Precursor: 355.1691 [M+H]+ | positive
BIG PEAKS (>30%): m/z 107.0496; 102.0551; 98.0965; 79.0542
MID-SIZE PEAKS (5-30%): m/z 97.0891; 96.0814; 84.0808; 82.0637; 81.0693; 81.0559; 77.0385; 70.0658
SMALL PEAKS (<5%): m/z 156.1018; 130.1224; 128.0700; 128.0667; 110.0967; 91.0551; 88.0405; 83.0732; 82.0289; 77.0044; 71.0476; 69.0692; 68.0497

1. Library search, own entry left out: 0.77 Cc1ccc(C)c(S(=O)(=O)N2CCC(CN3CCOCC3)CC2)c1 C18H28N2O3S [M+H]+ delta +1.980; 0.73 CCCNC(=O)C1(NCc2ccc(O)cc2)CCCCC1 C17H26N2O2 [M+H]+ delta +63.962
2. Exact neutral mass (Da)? 354.1613
3. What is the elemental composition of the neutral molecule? C17H26N2O4S
4. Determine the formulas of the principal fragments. 107.0496 C7H7O+; 98.0965 C6H12N+; 97.0891 C6H11N+; 96.0814 C6H10N+; 81.0693 C6H9+; 79.0542 C6H7+; 77.0385 C6H5+; 70.0658 C4H8N+
5. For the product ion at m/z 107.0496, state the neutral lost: C10H20N2O3S
6. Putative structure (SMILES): CCS(=O)(=O)c1ccc(CNC(=O)N2CCCC(OC)CC2)cc1
7. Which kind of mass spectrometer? Bruker timsTOF Pro 2
8. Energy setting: 60 eV
9. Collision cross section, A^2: 180.2
